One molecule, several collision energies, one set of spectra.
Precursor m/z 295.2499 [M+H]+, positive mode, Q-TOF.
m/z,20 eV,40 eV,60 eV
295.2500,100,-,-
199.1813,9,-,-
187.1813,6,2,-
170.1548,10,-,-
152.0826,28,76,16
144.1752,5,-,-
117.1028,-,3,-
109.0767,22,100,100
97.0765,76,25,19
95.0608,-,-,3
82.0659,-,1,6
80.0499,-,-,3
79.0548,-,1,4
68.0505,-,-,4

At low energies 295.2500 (C16H31N4O+) dominates the spectrum; 109.0767 (C6H9N2+) does so at high energies.
1. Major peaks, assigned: 170.1548 C10H20NO+; 152.0826 C7H10N3O+; 109.0767 C6H9N2+; 97.0765 C5H9N2+
2. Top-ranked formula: C16H30N4O
3. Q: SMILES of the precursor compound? Cc1n[nH]c(C)c1CNC(=O)N(CC(C)C)CC(C)(C)C
